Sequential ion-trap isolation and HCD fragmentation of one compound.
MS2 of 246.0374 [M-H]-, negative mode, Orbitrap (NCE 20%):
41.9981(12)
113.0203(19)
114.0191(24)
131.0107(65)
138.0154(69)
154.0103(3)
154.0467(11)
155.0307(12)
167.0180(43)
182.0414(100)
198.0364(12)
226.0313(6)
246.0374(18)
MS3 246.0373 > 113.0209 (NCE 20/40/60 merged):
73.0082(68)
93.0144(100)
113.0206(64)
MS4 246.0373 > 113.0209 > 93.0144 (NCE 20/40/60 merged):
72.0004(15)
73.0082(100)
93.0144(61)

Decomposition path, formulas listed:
C10H7F3NO3- -(C4H4FNO3)-> C6H3F2- -(FH)-> C6H2F-
What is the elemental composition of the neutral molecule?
C10H8F3NO3
Write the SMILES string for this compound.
Fc1c(C(=O)NC(C)C(=O)O)ccc(F)c1F
